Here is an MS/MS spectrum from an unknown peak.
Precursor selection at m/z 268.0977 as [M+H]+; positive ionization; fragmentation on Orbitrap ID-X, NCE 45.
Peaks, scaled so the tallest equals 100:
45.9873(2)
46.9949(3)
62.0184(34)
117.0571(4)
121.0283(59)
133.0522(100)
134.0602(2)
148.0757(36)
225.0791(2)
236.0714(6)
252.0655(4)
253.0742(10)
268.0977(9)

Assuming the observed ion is [M+H]+, M is 268.0977 - 1.0073 = 267.0904 Da.
The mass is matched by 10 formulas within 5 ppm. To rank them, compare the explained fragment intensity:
C16H13NO3 +3.3 ppm, 85%
C13H14FNO4 -1.0 ppm, 84%
C9H13N7OS +0.7 ppm, 77%
C8H15ClFN5O2 +2.2 ppm, 62%
Fragment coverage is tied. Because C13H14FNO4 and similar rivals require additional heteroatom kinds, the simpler C16H13NO3 is chosen (+3.3 ppm; RDBE 11).
Sub-formulas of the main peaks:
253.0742 C15H11NO3+, loss of a methyl radical (CH3)
252.0655 C15H10NO3+, loss of CH4
236.0714 C15H10NO2+, loss of methanol (CH4O)
Fragment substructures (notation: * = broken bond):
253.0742 *Oc1cccc(-c2cc(=O)c3ccccc3o2)c1N
252.0655 *Oc1cccc(-c2cc(=O)c3ccccc3o2)c1N
236.0714 *c1cccc(-c2cc(=O)c3ccccc3o2)c1N
Answer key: 2-(2-amino-3-methoxyphenyl)-4H-1-benzopyran-4-one (C16H13NO3); SMILES c1c(-c2cccc(OC)c2N)oc2ccccc2c1=O
